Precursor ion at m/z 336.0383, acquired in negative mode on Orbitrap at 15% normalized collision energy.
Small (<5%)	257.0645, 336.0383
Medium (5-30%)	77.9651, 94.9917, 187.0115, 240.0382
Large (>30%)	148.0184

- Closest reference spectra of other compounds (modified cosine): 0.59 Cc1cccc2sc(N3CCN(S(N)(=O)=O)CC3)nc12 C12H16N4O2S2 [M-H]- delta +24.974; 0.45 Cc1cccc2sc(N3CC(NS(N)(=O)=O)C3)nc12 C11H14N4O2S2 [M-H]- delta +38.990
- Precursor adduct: [M-H]-
- What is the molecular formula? C8H15N7O2S3
- Ion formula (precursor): C8H14N7O2S3-
- Identify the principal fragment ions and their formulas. 240.0382 C8H10N5S2-; 187.0115 C5H7N4S2-; 148.0184 C3H6N3O2S-; 77.9651 NO2S-
- Structural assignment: NC(N)=Nc1nc(CSCCC(N)=NS(N)(=O)=O)cs1
- What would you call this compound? famotidine
